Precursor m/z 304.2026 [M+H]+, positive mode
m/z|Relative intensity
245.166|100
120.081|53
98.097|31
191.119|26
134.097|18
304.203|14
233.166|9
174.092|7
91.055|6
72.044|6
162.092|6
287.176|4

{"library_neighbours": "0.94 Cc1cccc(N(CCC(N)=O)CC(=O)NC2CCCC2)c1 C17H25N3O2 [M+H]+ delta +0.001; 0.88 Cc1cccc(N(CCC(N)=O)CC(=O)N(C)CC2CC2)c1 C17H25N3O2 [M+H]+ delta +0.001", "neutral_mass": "303.1947", "formula": "C17H25N3O2", "precursor_ion": "C17H26N3O2+", "fragments": "245.166 C15H21N2O+, 191.119 C11H15N2O+, 134.097 C9H12N+, 120.081 C8H10N+, 98.097 C6H12N+", "smiles": "Cc1cccc(N(CCC(N)=O)CC(=O)NCC2CCC2)c1", "instrument": "Bruker timsTOF Pro 2", "collision_energy": "20/40/60 eV combined", "ccs": "179.1"}
